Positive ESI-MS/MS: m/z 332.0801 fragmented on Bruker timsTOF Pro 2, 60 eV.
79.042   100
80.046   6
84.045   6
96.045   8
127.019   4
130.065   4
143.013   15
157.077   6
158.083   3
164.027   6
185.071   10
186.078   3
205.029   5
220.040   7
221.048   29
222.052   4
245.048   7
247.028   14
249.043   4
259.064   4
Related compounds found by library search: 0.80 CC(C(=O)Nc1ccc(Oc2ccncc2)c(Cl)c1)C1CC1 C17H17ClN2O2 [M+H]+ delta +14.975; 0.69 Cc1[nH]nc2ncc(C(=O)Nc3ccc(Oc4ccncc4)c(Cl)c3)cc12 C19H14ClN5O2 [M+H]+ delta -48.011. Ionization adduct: [M+H]+. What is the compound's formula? C16H14ClN3O3. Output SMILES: O=C1CCC(C(=O)Nc2ccc(Oc3ccncc3)c(Cl)c2)N1.
